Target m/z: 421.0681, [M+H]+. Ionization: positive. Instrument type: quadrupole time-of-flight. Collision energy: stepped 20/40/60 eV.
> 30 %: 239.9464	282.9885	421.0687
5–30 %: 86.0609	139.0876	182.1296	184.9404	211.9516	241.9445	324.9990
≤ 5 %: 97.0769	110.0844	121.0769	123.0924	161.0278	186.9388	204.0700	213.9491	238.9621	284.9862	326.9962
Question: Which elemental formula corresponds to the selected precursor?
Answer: C18H19BrFN4O2+
Question: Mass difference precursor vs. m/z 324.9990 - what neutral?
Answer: C5H8N2
Question: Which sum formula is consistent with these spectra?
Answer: C18H18BrFN4O2
Question: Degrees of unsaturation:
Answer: 11
Question: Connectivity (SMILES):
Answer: Cc1n[nH]c(C)c1C1COCCN1C(=O)c1cc2c(F)cc(Br)cc2[nH]1
